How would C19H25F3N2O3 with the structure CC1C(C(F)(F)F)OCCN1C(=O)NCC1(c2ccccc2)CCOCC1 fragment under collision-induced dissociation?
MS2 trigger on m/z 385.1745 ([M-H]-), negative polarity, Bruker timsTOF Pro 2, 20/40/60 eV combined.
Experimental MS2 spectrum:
Intense (above 30% of base peak): 98.062 / 168.064 / 385.175 | Moderate (5-30%): 68.996 / 80.051 / 325.155 | Faint (below 5%): 108.045
